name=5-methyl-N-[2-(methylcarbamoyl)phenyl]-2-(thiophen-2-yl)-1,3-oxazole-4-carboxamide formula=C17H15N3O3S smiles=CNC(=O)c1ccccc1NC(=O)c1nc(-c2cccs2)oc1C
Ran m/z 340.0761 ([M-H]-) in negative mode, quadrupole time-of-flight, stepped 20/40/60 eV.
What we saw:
{"m_z": [82.9964, 109.0120, 118.0288, 159.0557, 164.0170, 175.0514, 214.0611, 298.0643, 322.0645, 340.0769],
 "ab": [301, 44, 45, 76, 47, 749, 191, 151, 178, 1000]}
